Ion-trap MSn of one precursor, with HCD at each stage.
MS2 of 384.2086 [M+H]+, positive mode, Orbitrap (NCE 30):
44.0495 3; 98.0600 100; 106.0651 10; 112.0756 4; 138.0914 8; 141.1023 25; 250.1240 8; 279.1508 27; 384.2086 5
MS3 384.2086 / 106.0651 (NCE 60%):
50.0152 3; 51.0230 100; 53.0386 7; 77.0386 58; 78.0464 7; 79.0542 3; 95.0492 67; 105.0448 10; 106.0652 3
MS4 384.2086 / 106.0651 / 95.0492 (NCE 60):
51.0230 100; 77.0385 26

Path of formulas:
C22H27FN3O2+, minus C15H19FN2O2 gives C7H8N+
- Elemental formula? C22H26FN3O2
- Identify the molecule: Spiramide
- Which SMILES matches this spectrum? O=C1NCN(c2ccccc2)C12CCN(CCCOc1ccc(F)cc1)CC2
